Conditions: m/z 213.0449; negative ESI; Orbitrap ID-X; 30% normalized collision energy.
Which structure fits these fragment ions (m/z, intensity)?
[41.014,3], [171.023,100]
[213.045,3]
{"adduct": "[M-H]-", "formula": "C7H10N4O2S", "precursor_ion": "C7H9N4O2S-", "class": "Benzenoids > Benzene and substituted derivatives > Benzenesulfonamides", "smiles": "N(=C(N)N)S(=O)(=O)c1ccc(N)cc1", "name": "sulfaguanidine"}
